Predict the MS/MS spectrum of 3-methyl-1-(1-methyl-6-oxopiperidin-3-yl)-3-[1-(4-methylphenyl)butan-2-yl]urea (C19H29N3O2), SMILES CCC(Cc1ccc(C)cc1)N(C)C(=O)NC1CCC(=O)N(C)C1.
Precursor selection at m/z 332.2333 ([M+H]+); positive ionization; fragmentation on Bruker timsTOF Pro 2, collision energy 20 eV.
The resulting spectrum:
Small [<5%]: 155.083
Medium [5-30%]: 129.103	147.117	178.160	186.125
Large [>30%]: 105.070	204.139	332.234
Collision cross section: 176.1
